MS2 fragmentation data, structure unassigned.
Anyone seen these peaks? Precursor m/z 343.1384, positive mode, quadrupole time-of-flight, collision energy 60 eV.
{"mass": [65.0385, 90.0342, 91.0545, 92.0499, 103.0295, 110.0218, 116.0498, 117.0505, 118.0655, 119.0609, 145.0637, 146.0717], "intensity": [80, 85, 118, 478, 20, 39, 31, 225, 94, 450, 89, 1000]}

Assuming [M+H]+, what neutral mass results? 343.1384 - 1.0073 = 342.1311 Da.
Formula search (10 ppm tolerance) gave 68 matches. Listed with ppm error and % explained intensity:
C10H15FN10O3 -0.4 ppm, 100%
C11H19N8O3P -1.9 ppm, 100%
C15H17F3N4O2 +2.2 ppm, 100%
C13H14N10O2 +2.9 ppm, 100%
The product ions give C15H17F3N4O2 and C13H14N10O2 the same support; formula: C15H17F3N4O2 (+2.2 ppm, RDBE 8).
Can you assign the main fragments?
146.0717 C8H8N3+, loss of C7H10F3NO2
110.0218 C3H3F3N+, loss of C12H15N3O2
92.0499 C6H6N+, loss of C9H12F3N3O2
Fragment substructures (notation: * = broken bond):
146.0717 *Cn1ncc2cc(C)cnc21
Result: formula C15H17F3N4O2, SMILES Cc1cnc2c(cnn2CC(=O)N(CC(F)(F)F)C2CCOC2)c1
